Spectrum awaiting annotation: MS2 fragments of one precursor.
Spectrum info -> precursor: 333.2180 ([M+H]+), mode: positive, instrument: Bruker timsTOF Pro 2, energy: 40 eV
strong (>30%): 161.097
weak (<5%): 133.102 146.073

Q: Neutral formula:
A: C19H28N2O3
Q: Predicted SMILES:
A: CC1(NC(=O)CNC(=O)c2ccc(C(C)(C)C)cc2)CCOCC1
